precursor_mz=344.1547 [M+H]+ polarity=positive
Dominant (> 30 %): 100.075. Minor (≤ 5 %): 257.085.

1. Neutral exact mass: 343.1467
2. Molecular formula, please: C17H21N5OS
3. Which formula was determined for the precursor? C17H22N5OS+
4. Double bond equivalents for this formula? 10
5. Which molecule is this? 3-(morpholin-4-ylmethyl)-6-(1-phenylpropyl)[1,2,4]triazolo[3,4-b][1,3,4]thiadiazole
6. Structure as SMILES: CCC(c1ccccc1)c1nn2c(CN3CCOCC3)nnc2s1
7. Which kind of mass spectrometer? Orbitrap ID-X
8. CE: NCE 30%
